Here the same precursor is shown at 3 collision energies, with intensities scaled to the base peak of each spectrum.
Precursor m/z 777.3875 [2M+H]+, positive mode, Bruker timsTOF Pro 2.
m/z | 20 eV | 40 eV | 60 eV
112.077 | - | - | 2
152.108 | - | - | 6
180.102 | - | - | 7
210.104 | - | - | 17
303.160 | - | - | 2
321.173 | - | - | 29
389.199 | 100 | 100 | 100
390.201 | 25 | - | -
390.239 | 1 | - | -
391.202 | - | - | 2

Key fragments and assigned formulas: 389.199 C23H25N4O2+, 321.173 C19H21N4O+, 210.104 C13H12N3+
Deduce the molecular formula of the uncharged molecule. C23H24N4O2
Give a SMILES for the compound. [nH]1c(-c2cccc(NC(=O)C3CCCN(C(=O)C4CC4)C3)c2)nc2ccccc12
